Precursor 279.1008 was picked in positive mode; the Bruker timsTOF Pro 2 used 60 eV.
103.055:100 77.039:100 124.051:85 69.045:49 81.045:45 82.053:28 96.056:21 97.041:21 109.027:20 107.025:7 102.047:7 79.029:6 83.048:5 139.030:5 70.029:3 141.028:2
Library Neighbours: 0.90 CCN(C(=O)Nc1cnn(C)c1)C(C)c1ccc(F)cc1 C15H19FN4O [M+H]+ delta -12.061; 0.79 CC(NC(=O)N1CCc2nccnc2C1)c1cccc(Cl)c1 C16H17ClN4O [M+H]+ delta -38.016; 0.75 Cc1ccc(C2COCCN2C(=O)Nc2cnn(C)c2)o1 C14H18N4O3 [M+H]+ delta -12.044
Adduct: [M+H]+
Candidate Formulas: C13H15ClN4O (+0.3 ppm), C13H23ClS2 (+2.0 ppm), C16H16F2S (-2.0 ppm), C11H20ClN2O2P (-5.6 ppm); 32 CHNOPSFCl formulas within 10 ppm
Formula: C13H15ClN4O
Diagnostic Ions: 77.039 = phenyl
Smiles: CC(NC(=O)Nc1cnn(C)c1)c1cccc(Cl)c1
Name: 1-[(1R)-1-(3-chlorophenyl)ethyl]-3-(1-methyl-1H-pyrazol-4-yl)urea
